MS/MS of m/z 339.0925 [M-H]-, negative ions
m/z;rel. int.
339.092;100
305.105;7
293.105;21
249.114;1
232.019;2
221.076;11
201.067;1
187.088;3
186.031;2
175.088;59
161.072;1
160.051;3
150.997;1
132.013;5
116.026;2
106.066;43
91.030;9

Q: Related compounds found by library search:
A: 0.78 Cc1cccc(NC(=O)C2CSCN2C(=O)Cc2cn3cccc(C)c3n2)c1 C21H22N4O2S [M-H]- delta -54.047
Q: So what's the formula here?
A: C17H16N4O2S
Q: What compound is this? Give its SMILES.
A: Cc1ccc(NC(=O)C2CSCN2C(=O)c2c[nH]c(C#N)c2)cc1
Q: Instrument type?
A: Bruker timsTOF Pro 2
Q: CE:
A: 20/40/60 eV combined
Q: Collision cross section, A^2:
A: 185.5
